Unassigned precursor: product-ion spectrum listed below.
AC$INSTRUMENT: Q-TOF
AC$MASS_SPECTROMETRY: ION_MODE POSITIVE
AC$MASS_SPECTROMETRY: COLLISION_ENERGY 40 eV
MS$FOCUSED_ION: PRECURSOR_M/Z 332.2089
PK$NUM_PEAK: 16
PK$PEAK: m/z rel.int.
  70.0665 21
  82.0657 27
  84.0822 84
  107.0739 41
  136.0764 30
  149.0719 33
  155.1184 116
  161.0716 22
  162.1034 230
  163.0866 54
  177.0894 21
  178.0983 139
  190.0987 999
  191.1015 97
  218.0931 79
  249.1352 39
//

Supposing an [M+H]+ ion, M works out to 332.2089 - 1.0073 = 331.2016 Da.
Candidates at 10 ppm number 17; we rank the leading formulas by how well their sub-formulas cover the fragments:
C17H25N5O2 +2.4 ppm, 95%
C14H26FN5O3 -1.0 ppm, 94%
C15H30N3O3P -2.6 ppm, 87%
C12H26ClN9 +5.0 ppm, 84%
C16H30ClN3O2 -3.1 ppm, 67%
Fragment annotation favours C17H25N5O2, with a +2.4 ppm error and RDBE of 8.
Reading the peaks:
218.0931 C11H12N3O2+, loss of C6H14N2
190.0987 C10H12N3O+, loss of C7H14N2O
178.0983 C9H12N3O+, loss of C8H14N2O
162.1034 C9H12N3+, loss of C8H14N2O2
155.1184 C8H15N2O+, loss of C9H11N3O
107.0739 C7H9N+, loss of C10H17N4O2
84.0822 C5H10N+, loss of C12H16N4O2; tetrahydropyridinium (piperidine type)
Formula C17H25N5O2 - structure Cc1cc(C)c2c(OCC(=O)N(C)C3CCNCC3)nn(C)c2n1.
